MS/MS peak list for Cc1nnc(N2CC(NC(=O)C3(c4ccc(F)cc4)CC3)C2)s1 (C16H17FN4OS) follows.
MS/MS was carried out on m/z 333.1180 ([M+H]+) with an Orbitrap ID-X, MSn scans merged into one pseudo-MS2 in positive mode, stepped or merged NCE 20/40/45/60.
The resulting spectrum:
mz = [54.0337, 57.0135, 63.0229, 65.0385, 83.0290, 86.0057, 89.0384, 95.0602, 109.0447, 113.0166, 115.0541, 128.0275, 133.0447, 135.0603, 154.0432, 333.1177];
rel_int = [4, 4, 8, 8, 9, 8, 11, 4, 36, 7, 50, 4, 21, 94, 29, 100];
